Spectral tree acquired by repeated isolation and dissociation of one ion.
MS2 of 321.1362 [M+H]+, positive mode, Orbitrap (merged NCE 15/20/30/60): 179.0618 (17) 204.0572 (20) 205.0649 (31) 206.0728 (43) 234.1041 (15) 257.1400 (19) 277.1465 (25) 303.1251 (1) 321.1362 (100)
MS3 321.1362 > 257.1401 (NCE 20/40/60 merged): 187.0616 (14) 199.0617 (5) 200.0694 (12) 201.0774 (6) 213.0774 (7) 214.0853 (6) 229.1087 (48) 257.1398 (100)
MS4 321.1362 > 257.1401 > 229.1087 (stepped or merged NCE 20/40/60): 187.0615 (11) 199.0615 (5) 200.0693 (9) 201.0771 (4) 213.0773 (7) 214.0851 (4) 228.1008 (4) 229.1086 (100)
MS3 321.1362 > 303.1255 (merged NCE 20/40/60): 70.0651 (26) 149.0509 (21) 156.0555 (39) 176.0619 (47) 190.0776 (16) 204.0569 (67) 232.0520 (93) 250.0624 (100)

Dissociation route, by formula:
C15H18FN4O3+ -(CHFO2)-> C14H17N4O+ -(C2H4)-> C12H13N4O+
C15H18FN4O3+ -(H2O)-> C15H16FN4O2+
Formula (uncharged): C15H17FN4O3. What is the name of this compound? enoxacin. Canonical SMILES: CCn1cc(C(=O)O)c(=O)c2cc(F)c(N3CCNCC3)nc21.
